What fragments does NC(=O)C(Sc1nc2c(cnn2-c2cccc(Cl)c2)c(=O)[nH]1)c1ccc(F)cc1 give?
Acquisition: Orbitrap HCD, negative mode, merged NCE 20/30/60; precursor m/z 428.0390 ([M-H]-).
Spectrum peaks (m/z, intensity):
> 30 %:
260.0346 44.9977
5–30 %:
175.0064 385.0350 65.0141 428.0407 218.0124 151.0066 41.9981 57.9753 202.0177 351.0464
